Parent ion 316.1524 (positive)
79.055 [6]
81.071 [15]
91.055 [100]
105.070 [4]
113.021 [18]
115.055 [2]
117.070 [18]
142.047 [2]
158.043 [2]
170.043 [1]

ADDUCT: [M+H]+
FORMULA: C16H20F3NO2
FRAGMENTS: 117.070 C9H9+; 113.021 C3H4F3O+; 91.055 C7H7+
GROUPS: amide; benzene ring; trifluoromethyl
SMILES: O=C(COCC(F)(F)F)NCC1CCCC1c1ccccc1
NAME: N-[(2-phenylcyclopentyl)methyl]-2-(2,2,2-trifluoroethoxy)acetamide
INSTRUMENT: Bruker timsTOF Pro 2
COLLISION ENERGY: 40 eV
